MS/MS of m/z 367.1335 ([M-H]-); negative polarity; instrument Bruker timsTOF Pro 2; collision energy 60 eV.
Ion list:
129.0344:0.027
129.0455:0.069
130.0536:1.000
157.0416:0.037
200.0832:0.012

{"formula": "C20H21ClN4O", "smiles": "O=C(Cc1ccc2cn[nH]c2c1)N1CCCN(c2ccccc2Cl)CC1"}
